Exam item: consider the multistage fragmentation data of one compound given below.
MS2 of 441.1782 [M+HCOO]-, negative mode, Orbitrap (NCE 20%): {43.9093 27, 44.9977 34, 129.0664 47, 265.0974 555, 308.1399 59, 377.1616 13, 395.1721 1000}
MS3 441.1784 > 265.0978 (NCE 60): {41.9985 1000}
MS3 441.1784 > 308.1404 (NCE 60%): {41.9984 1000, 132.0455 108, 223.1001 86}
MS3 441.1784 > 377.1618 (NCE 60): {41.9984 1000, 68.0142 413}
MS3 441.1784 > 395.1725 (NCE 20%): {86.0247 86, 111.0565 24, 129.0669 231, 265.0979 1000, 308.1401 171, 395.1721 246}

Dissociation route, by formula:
C22H25N4O6- -(C6H12N2O4)-> C16H13N2O2-
C22H25N4O6- -(C4H7NO4)-> C18H18N3O2-
C22H25N4O6- -(CH4O3)-> C21H21N4O3-
C22H25N4O6- -(CH2O2)-> C21H23N4O4-
Formula	C21H24N4O4
Smiles	Cc1ccc(C(=O)Nc2cccc(CNC(=O)N3CCOC(C(N)=O)C3)c2)cc1
